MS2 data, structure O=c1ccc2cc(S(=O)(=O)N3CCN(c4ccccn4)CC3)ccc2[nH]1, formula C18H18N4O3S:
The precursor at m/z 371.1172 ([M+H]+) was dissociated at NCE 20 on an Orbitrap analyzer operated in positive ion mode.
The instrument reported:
(95.060 96) = C5H7N2+, (371.117 999) = C18H19N4O3S+
